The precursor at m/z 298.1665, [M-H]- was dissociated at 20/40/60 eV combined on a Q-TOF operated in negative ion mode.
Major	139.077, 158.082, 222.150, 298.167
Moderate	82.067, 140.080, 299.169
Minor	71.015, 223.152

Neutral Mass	299.1733
Fragments	222.150 C13H20NO2-; 158.082 C7H12NO3-; 139.077 C8H11O2-; 82.067 C5H8N-; 71.015 C3H3O2-
Formula	C15H25NO5
Smiles	COCC1(C(=O)O)CCCN1C(=O)CCC1CCOCC1
